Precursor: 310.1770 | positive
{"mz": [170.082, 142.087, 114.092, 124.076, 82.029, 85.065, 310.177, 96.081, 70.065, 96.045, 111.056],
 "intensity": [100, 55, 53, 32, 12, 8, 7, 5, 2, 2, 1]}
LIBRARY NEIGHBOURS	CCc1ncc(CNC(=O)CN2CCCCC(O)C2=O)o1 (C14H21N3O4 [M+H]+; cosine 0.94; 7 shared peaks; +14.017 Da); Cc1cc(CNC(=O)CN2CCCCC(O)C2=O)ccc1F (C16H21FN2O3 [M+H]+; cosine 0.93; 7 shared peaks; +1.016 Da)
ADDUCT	[M+H]+
NEUTRAL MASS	309.1689
FORMULA	C15H23N3O4
GROUPS	amide; lactam; alcohol
NAME	2-(3-hydroxy-2-oxoazepan-1-yl)-N-[(2-propyl-1,3-oxazol-5-yl)methyl]acetamide
SMILES	CCCc1ncc(CNC(=O)CN2CCCCC(O)C2=O)o1
INSTRUMENT	Bruker timsTOF Pro 2
COLLISION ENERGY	stepped 20/40/60 eV
CCS	170.1
